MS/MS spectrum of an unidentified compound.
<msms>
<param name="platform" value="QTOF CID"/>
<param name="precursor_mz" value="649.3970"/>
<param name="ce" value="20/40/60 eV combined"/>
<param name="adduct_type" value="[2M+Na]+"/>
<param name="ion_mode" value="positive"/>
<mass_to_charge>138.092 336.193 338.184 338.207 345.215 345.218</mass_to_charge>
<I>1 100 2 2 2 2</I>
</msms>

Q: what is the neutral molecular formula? C20H27NO2
What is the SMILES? O=C(NCC1(c2ccccc2)CCOCC1)C1CC2CCC1C2
